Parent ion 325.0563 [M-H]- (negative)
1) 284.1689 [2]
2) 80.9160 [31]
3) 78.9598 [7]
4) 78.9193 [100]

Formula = C14H19BrN2O2
Smiles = CCC(Cc1ccccc1Br)C(=O)NCCC(N)=O
Name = 2-[(2-bromophenyl)methyl]-N-(2-carbamoylethyl)butanamide
Instrument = Bruker timsTOF Pro 2
Collision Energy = 60 eV
Ccs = 166.7
